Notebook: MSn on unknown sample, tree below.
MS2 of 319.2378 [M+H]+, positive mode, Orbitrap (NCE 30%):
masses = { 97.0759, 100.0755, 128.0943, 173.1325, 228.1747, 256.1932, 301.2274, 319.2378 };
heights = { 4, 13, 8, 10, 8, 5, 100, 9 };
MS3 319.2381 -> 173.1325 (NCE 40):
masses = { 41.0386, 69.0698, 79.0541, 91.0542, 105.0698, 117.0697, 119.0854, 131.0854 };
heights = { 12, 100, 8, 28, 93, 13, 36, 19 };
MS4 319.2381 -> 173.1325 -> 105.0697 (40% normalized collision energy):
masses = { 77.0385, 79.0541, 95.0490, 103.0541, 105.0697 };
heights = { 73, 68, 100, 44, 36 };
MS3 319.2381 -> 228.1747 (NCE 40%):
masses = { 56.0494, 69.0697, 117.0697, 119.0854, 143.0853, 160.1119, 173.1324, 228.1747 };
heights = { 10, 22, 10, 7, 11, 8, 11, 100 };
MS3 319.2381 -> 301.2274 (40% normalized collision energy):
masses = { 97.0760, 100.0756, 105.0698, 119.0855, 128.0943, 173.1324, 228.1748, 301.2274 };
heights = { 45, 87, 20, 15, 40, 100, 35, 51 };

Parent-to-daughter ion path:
C19H31N2O2+ -(C6H14N2O2)-> C13H17+ -(C5H8)-> C8H9+
C19H31N2O2+ -(C3H9NO2)-> C16H22N+
C19H31N2O2+ -(H2O)-> C19H29N2O+
Question: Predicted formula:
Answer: C19H30N2O2
Question: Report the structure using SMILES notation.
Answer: C1CCCC1c1ccc(C(O)CN2CCN(CCO)CC2)cc1
